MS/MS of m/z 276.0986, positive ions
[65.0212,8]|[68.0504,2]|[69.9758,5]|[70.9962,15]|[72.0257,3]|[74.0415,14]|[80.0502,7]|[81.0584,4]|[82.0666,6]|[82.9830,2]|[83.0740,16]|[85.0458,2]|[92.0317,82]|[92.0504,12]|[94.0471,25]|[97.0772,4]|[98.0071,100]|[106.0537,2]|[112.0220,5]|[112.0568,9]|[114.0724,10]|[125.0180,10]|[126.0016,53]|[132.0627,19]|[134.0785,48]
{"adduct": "[M+H]+", "formula": "C11H15F2N3OS", "fragments": "134.0785 C6H10F2N+, 132.0627 C6H8F2N+, 126.0016 C5H4NOS+, 114.0724 C6H9FN+, 94.0471 C3H6F2N+, 92.0317 C3H4F2N+, 83.0740 C5H9N+, 74.0415 C3H5FN+", "rdbe": "5", "name": "N-[1-(2,2-difluoroethyl)pyrrolidin-3-yl]-5-methyl-1,2-thiazole-3-carboxamide", "smiles": "Cc1cc(C(=O)NC2CCN(CC(F)F)C2)ns1", "instrument": "Bruker timsTOF Pro 2", "collision_energy": "60 eV", "ccs": "159.4"}
